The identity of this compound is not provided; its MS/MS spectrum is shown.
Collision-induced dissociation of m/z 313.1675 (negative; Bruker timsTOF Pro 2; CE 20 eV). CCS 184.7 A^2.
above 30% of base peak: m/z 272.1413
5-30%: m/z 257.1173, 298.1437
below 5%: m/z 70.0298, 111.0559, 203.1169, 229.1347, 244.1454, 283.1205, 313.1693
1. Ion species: [M-H]-
2. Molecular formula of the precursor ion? C17H21N4O2-
3. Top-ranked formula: C17H22N4O2
4. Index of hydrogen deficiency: 9
5. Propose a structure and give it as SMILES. Cc1noc(C)c1NC(=O)NCC1CCN(c2ccccc2)C1
